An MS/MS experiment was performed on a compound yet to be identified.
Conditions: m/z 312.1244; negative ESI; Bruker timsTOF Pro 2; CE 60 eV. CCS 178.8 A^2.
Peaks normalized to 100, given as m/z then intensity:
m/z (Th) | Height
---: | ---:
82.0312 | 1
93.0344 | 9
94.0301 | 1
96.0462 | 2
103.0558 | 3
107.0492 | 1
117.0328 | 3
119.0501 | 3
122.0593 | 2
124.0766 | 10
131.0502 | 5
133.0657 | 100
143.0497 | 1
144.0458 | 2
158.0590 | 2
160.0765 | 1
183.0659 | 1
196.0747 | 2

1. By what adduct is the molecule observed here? [M-H]-
2. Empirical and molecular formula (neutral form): C18H19NO4
3. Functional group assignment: carboxylic acid; amide; benzene ring; furan
4. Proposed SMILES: Cc1c(CNC(=O)C2CC3(C2)CC3C(=O)O)oc2ccccc12
